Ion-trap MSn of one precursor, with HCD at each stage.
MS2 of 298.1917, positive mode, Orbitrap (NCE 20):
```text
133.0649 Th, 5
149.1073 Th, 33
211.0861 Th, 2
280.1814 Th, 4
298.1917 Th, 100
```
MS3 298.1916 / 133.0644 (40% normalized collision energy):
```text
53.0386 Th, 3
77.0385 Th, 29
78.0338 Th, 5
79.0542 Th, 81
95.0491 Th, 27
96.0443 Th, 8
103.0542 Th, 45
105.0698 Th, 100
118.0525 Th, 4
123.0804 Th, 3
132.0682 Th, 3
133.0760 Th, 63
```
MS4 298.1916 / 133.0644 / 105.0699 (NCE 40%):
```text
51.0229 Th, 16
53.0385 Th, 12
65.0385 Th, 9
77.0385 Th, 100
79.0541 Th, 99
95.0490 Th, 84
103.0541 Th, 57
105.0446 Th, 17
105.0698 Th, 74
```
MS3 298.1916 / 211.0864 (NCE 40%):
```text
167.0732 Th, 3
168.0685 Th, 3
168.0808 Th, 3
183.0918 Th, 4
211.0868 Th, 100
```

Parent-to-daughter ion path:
C18H24N3O+, minus C9H15N3 gives C9H9O+, minus CO gives C8H9+
Q: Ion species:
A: [M+H]+
Q: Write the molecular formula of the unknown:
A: C18H23N3O
Q: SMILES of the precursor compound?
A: Cc1ccc(C)c(C(=O)NCC2CCCn3cc(C)nc32)c1
